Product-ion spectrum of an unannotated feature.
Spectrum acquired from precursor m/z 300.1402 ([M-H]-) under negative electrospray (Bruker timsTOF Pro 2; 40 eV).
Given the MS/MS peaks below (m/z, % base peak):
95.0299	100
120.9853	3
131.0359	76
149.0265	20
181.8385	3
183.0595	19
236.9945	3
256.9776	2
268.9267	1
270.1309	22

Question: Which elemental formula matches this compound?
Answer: C18H20FNO2
Question: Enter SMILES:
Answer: CCC(CO)C(=O)NC(c1ccccc1)c1ccc(F)cc1
